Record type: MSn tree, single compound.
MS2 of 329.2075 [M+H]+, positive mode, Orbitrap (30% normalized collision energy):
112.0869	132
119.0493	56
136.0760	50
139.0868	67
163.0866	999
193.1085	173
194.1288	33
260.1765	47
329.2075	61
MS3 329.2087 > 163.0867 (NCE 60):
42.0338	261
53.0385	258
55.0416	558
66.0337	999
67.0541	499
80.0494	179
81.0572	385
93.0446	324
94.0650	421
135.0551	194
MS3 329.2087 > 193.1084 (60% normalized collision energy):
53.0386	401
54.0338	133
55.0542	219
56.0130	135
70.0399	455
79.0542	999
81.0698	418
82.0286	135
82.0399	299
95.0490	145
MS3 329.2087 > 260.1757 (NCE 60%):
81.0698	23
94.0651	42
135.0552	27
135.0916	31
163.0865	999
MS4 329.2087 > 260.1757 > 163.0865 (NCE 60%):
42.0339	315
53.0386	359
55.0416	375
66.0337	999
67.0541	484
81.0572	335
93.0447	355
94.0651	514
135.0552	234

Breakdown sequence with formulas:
C17H25N6O+ -(C8H14N4)-> C9H11N2O+
C17H25N6O+ -(C8H12N2)-> C9H13N4O+
C17H25N6O+ -(C2H3N3)-> C15H22N3O+ -(C6H11N)-> C9H11N2O+
FORMULA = C17H24N6O
SMILES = Cn1nc2c(c1C(=O)N1CCCC(Cn3ccnn3)C1)CCCC2
